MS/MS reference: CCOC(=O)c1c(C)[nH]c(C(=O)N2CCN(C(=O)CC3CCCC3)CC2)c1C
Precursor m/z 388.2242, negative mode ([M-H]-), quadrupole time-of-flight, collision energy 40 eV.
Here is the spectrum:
over 30%: 278.1514; 235.1088; 166.0875 | 5 to 30%: 126.0929; 388.2259; 195.1506; 209.0934; 206.1293; 127.0761; 261.1245; 163.0883; 260.1407 | up to 5%: 362.2077; 191.0820; 207.0771; 94.0659
CCS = 209.3
